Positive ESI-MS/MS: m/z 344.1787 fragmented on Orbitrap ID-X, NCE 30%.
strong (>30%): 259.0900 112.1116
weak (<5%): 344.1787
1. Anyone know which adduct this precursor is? [M+H]+
2. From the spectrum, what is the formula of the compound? C19H25N3OS
3. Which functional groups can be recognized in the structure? tertiary amine; thioether; benzene ring; piperidine
4. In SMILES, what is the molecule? CCOc1ccc(-c2ccc(SCCN3CCCCC3)nn2)cc1
